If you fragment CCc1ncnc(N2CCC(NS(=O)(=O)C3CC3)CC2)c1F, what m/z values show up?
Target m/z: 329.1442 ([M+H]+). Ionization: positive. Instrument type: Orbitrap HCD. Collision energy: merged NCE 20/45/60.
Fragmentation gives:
mz,intensity,formula
91.0539,21,
154.0773,42,C7H9FN3+
168.0932,8,C8H11FN3+
176.1182,9,C10H14N3+
180.0931,8,C9H11FN3+
195.1040,8,C9H12FN4+
208.1245,21,C11H15FN3+
329.1441,100,C14H22FN4O2S+
